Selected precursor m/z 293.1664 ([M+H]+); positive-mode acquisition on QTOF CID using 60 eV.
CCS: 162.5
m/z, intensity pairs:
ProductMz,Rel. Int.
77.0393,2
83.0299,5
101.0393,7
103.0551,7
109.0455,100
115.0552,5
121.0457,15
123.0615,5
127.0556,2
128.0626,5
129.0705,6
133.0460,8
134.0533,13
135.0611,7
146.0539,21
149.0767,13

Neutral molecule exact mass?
292.1587
Parent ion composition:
C16H22FN2O2+
Annotate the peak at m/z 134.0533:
C9H7F+
Identify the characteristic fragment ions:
109.0455 = fluorobenzyl
MolecularFormula:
C16H21FN2O2
RDBE:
7
2D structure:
NC1CCN(C(=O)C2(c3cccc(F)c3)CCOCC2)C1
